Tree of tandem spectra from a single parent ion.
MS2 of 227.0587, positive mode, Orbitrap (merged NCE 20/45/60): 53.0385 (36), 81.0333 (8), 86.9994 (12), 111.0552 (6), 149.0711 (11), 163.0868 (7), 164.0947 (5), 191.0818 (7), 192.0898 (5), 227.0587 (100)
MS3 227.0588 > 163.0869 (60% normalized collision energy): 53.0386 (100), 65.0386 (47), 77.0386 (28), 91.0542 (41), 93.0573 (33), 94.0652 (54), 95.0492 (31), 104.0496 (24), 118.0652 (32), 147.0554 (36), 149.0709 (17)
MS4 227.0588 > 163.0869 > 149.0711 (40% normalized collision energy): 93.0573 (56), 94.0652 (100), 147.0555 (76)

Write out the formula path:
C10H12ClN2O2+ -(CHClO)-> C9H11N2O+ -(CH2)-> C8H9N2O+
Note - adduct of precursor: [M+H]+. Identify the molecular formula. C10H11ClN2O2. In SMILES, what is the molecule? Cc1c(C)n2c(CCl)c(C)c(=O)n2c1=O. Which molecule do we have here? Monochlorobimane.
